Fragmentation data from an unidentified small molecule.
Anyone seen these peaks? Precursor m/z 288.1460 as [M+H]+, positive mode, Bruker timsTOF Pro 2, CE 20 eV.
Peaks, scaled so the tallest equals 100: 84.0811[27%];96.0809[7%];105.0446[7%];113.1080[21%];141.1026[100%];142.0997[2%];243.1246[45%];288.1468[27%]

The [M+H]+ assignment implies a neutral mass of 288.1460 - 1.0073 = 287.1387 Da.
Candidates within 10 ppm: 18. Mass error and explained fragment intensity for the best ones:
C14H17N5O2 +1.7 ppm, 100%
C11H18FN5O3 -2.2 ppm, 100%
C12H22N3O3P -4.0 ppm, 100%
Parsimony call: C14H17N5O2 (+1.7 ppm, RDBE 9) beats C11H18FN5O3, which covers the fragments equally but needs more heteroatom kinds.
Assigned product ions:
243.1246 C13H15N4O+, loss of formamide (or NH3 + CO) (CH3NO)
141.1026 C7H13N2O+, loss of C7H5N3O
113.1080 C6H13N2+, loss of C8H5N3O2
96.0809 C6H10N+, loss of C8H8N4O2
84.0811 C5H10N+, loss of C9H8N4O2; tetrahydropyridinium (piperidine type)
Matched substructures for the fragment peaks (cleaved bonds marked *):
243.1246 *C1CCCCN1Cc1nc(-c2cccnc2)no1
141.1026 *CN1CCCCC1C(N)=O
96.0809 *CN1CCCCC1*
84.0811 *C1CCCCN1*
In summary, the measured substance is NC(=O)C1CCCCN1Cc1nc(-c2cccnc2)no1, of composition C14H17N5O2.
